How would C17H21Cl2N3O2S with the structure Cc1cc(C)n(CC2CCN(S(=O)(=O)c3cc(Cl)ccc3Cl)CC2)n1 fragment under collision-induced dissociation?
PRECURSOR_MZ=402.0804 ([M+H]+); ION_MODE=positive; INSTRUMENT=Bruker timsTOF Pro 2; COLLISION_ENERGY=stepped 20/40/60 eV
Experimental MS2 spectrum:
96.0809, Intensität 188 "C6H10N+"
97.0888, Intensität 167 "C6H11N+"
144.9611, Intensität 412 "C6H3Cl2+"
208.9230, Intensität 254 "C6H3Cl2O2S+"
306.0118, Intensität 477 "C12H14Cl2NO2S+"
402.0804, Intensität 999 "C17H22Cl2N3O2S+"
Ion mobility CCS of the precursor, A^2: 185.2
